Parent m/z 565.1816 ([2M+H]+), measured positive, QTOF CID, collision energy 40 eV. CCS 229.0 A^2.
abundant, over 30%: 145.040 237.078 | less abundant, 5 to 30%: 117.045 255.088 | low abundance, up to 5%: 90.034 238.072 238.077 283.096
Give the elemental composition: C13H10N6O2
Structure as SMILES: O=C(Nc1cnccc1O)c1cccc(-n2cnnn2)c1
